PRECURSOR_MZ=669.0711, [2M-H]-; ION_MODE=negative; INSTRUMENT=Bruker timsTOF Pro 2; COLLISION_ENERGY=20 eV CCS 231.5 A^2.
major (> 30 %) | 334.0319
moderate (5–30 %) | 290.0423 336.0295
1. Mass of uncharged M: 335.0394
2. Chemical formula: C13H15ClFNO4S
3. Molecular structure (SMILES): CC1CCC(C(=O)O)CN1S(=O)(=O)c1ccc(F)cc1Cl
4. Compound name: 1-(2-chloro-4-fluorobenzenesulfonyl)-6-methylpiperidine-3-carboxylic acid
